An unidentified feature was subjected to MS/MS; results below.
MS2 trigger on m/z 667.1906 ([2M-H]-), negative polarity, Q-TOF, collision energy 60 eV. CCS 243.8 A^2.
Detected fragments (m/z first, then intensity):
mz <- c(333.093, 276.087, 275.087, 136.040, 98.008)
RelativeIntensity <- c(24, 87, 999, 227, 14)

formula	C16H18N2O4S
smiles	Cc1cnc(C(C)(C)NC(=O)c2cccc(OCC(=O)O)c2)s1
